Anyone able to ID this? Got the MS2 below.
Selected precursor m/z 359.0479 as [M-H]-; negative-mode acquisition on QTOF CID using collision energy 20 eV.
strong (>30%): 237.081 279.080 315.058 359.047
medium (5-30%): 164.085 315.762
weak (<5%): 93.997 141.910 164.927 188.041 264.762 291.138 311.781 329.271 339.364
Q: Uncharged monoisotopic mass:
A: 360.0547
Q: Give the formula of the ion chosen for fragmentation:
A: C14H16ClN2O5S-
Q: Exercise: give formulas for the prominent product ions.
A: 315.058 C13H16ClN2O3S-, 279.080 C13H15N2O3S-, 237.081 C12H14ClN2O-, 93.997 CH4NO2S-
Q: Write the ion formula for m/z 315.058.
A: C13H16ClN2O3S-
Q: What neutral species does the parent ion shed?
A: CO2 (carbon dioxide) to 315.058
Q: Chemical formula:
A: C14H17ClN2O5S
Q: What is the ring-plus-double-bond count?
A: 7
Q: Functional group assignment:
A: carboxylic acid; amide; sulfonamide; benzene ring; piperidine; aryl chloride
Q: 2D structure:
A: c1(C(=O)O)cc(NC(=O)C2CCN(S(C)(=O)=O)CC2)ccc1Cl
